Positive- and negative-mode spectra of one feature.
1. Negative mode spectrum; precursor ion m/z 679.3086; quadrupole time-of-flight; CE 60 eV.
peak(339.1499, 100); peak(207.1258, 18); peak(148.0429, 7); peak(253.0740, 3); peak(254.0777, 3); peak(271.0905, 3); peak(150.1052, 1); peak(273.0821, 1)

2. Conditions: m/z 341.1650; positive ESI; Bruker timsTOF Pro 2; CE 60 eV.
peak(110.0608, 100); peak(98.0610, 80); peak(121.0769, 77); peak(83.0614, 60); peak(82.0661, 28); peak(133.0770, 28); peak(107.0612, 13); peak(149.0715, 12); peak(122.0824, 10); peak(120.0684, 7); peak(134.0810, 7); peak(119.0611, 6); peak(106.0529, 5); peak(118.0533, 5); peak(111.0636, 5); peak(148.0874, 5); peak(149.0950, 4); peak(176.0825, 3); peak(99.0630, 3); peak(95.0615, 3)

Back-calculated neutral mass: 340.1579 from 679.3086 as [2M-H]-, 340.1577 from 341.1650 as [M+H]+.
formula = C15H24N4O3S
fragments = from the [M+H]+ precursor, 121.0769 C7H9N2+, 110.0608 C6H8NO+, 98.0610 C5H8NO+, 83.0614 C4H7N2+, 82.0661 C5H8N+
smiles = CN1C(=O)CC(CNS(=O)(=O)CCC2CC2)C1c1nccn1C
